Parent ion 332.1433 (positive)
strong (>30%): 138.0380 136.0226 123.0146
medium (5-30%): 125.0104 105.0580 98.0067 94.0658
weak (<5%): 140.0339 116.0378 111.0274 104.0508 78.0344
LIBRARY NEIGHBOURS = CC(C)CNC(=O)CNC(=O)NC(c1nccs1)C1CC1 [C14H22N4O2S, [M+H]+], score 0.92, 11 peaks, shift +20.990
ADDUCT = [M+H]+
FORMULA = C17H21N3O2S
PRECURSOR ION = C17H22N3O2S+
FRAGMENTS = 138.0380 C7H8NS+, 136.0226 C7H6NS+, 123.0146 C6H5NS+, 105.0580 C7H7N+, 98.0067 C4H4NS+
SMILES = Cc1cccc(OCCNC(=O)NC(c2nccs2)C2CC2)c1
INSTRUMENT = Bruker timsTOF Pro 2
COLLISION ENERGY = 60 eV
CCS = 176.3
